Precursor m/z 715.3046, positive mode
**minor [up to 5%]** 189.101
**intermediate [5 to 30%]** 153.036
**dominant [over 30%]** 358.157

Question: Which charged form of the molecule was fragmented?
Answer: [2M+H]+
Question: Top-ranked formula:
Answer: C19H20FN3O3
Question: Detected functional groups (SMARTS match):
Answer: amide; lactam; methoxy; benzene ring; pyridine; aryl fluoride
Question: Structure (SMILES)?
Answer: C1(CNC(=O)c2ccc(F)c(OC)c2)CC(=O)N(C)C1c1ccncc1
Question: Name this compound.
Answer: 4-fluoro-3-methoxy-N-{[(2R,3S)-1-methyl-5-oxo-2-(pyridin-4-yl)pyrrolidin-3-yl]methyl}benzamide
Question: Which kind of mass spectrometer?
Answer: Bruker timsTOF Pro 2
Question: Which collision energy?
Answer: 20/40/60 eV combined
Question: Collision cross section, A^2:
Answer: 269.1
